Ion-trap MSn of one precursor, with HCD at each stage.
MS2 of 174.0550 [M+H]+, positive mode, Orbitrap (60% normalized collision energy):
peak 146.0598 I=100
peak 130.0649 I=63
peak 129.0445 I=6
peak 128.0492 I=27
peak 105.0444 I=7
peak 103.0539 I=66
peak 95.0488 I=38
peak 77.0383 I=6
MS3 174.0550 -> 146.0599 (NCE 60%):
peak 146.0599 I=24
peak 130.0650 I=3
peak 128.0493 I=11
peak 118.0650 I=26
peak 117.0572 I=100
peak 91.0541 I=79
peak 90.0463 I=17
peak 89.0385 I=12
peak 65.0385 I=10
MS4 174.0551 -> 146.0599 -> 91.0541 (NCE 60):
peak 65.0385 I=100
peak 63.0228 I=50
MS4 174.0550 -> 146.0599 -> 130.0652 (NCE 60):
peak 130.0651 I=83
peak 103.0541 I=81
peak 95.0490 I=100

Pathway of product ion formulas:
C10H8NO2+ -(CO)-> C9H8NO+ -(C2HNO)-> C7H7+
C10H8NO2+ -(CO)-> C9H8NO+ -(O)-> C9H8N+
formula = C10H7NO2
name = Isoquinoline-4-carboxylic acid
smiles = O=C(O)c1cncc2ccccc12
